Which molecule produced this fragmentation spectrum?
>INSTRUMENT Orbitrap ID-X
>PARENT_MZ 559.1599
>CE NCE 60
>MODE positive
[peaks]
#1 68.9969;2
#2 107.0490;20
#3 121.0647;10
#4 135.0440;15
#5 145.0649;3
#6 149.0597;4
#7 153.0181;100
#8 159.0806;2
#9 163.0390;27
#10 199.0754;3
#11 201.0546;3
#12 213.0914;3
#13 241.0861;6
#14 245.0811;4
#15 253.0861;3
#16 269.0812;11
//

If [M+H]+ is correct, the neutral compound is 559.1599 - 1.0073 = 558.1526 Da.
Only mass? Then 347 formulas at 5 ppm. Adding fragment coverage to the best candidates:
C27H22F4N4O5 0.0 ppm, 100%
C31H26O10 0.0 ppm, 100%
C25H19FN10O5 +0.4 ppm, 100%
C29H28F2O7S +0.4 ppm, 100%
C26H23N8O5P -0.5 ppm, 100%
Tie-break: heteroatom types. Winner C31H26O10 (0.0 ppm, RDBE 19); runner-up C27H22F4N4O5 needs more element kinds.
Peak-by-peak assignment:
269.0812 C16H13O4+, loss of C15H14O6
245.0811 C14H13O4+, loss of C17H14O6
241.0861 C15H13O3+, loss of C16H14O7
163.0390 C9H7O3+, loss of C22H20O7
153.0181 C7H5O4+, loss of C24H22O6
149.0597 C9H9O2+, loss of C22H18O8
135.0440 C8H7O2+, loss of C23H20O8
121.0647 C8H9O+, loss of C23H18O9
107.0490 C7H7O+, loss of C24H20O9; hydroxybenzyl
Answer: C31H26O10, COc1ccc(C2Oc3cc(O)cc(O)c3C(=O)C2c2c(O)cc3c(c2O)CC(O)C(c2ccc(O)cc2)O3)cc1
What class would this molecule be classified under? Phenylpropanoids and polyketides > Isoflavonoids > Pyranoisoflavonoids
